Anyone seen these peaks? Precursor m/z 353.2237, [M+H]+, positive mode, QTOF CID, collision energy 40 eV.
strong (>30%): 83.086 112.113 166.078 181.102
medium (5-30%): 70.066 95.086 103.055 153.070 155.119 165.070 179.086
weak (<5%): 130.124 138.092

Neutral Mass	352.2151
Precursor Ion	C22H29N2O2+
Fragments	181.102 C14H13+; 179.086 C14H11+; 112.113 C7H14N+; 103.055 C8H7+; 83.086 C6H11+
Formula	C22H28N2O2
Rdbe	10
Groups	alcohol; urea; benzene ring
Smiles	O=C(NC(Cc1ccccc1)c1ccccc1)N1CCCC(C)(O)CC1
